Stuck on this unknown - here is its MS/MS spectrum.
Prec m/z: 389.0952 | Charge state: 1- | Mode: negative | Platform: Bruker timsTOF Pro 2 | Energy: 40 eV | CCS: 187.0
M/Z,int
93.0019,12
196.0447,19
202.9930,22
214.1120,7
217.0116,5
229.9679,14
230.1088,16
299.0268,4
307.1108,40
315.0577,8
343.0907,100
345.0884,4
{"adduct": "[M+HCOO]-", "formula": "C15H21ClN2O3S", "name": "N-{[3-chloro-5-(ethanesulfonyl)phenyl]methyl}-1-methylpyrrolidine-2-carboxamide", "smiles": "C(NC(=O)C1CCCN1C)c1cc(Cl)cc(S(=O)(=O)CC)c1"}
